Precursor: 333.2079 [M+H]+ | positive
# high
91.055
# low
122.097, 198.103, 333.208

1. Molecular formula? C21H24N4
2. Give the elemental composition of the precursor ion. C21H25N4+
3. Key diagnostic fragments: 91.055 = benzyl/tropylium
4. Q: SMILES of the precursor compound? N#Cc1ccc(N2CCC3(CCN(Cc4ccccc4)CC3)C2)nc1
5. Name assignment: 6-{8-benzyl-2,8-diazaspiro[4.5]decan-2-yl}pyridine-3-carbonitrile
6. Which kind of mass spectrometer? Bruker timsTOF Pro 2
7. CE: 40 eV
8. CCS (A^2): 193.8
